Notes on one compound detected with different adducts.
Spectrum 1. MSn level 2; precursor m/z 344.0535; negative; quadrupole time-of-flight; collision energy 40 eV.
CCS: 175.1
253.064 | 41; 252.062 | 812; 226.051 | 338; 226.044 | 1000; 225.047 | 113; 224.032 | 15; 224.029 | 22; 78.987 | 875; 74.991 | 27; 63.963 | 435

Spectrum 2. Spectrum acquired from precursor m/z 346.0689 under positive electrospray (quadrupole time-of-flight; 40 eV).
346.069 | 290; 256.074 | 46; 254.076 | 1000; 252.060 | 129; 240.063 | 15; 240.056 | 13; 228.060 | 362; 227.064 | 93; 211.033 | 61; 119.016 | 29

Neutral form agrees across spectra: 345.0608 from 344.0535 as [M-H]-, 345.0616 from 346.0689 as [M+H]+.
{"formula": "C16H15N3O2S2", "fragments": "from the [M+H]+ precursor, 254.076 C14H12N3S+, 252.060 C14H10N3S+, 228.060 C12H10N3S+, 211.033 C12H7N2S+", "smiles": "c1nc(NC2CCS(=O)(=O)C2)c2c(-c3ccccc3)csc2n1"}
